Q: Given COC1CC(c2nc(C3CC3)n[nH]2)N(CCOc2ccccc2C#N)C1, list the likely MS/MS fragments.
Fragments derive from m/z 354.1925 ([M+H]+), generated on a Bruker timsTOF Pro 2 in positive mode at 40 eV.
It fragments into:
Ion m/z | abundance (%)
245.129 | 32
219.113 | 2
213.103 | 100
187.087 | 2
160.088 | 6
146.061 | 2
110.072 | 7
94.066 | 17
